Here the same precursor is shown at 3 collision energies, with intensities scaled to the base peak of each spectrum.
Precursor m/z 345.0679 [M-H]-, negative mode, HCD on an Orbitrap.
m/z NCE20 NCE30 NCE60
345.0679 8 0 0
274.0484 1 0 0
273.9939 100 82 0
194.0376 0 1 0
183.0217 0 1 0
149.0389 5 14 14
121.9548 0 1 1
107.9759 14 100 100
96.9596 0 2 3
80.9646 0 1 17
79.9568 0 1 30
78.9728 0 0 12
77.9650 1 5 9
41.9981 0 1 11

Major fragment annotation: 273.9939 C10H9ClNO4S-, 149.0389 C4H9N2O2S-, 79.9568 O3S-, 78.9728 HNO2S-. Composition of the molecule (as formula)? C14H19ClN2O4S. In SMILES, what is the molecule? O=C(O)C(CNS(=O)(=O)N1CCCC1)Cc1ccc(Cl)cc1.
